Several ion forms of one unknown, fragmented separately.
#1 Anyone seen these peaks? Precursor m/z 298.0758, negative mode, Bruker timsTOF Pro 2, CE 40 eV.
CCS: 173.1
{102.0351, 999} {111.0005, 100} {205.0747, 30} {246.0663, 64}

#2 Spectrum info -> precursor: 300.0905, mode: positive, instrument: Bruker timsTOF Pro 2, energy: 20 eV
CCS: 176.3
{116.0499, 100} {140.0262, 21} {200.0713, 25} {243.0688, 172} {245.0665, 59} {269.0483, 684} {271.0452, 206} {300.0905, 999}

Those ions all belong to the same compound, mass 299.0831 from 298.0758 as [M-H]-; 299.0832 from 300.0905 as [M+H]+.
Q: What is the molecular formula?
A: C16H14ClN3O
Q: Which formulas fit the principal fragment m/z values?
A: from the [M-H]- precursor, 246.0663 C15H8N3O-; 111.0005 C6H4Cl-; 102.0351 C7H4N-
Q: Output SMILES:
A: CNC(=O)c1ccc(NCc2ccc(C#N)cc2)cc1Cl
Q: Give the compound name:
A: 2-chloro-4-{[(4-cyanophenyl)methyl]amino}-N-methylbenzamide
